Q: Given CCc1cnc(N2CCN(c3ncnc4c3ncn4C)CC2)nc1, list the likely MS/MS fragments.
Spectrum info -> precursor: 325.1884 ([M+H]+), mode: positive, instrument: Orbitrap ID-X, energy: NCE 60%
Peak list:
mz & height & assignment \\
176.0930 & 100 & C8H10N5+ \\
150.1024 & 66 & C8H12N3+ \\
149.0820 & 10 &  \\
135.0788 & 8 & C7H9N3+ \\
44.0495 & 7 & C2H6N+ \\
202.1088 & 6 & C10H12N5+ \\
135.0663 & 6 & C6H7N4+ \\
133.0507 & 4 & C6H5N4+ \\
108.0805 & 3 &  \\
123.0914 & 3 &  \\
108.0554 & 3 & C5H6N3+ \\
125.0708 & 3 &  \\
